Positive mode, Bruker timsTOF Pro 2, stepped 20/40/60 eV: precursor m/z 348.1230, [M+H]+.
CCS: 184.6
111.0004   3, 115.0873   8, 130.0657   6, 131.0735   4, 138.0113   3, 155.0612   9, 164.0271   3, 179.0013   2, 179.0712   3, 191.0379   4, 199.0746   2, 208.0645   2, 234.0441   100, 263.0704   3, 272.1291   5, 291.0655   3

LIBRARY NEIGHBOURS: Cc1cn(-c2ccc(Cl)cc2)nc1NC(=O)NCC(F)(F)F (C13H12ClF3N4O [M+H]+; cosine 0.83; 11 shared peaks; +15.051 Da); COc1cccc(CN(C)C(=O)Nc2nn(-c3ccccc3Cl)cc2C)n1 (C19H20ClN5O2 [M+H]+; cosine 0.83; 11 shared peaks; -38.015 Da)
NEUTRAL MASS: 347.1149
FORMULA: C16H18ClN5O2
SMILES: C=CCNC(=O)CNC(=O)Nc1nn(-c2ccccc2Cl)cc1C
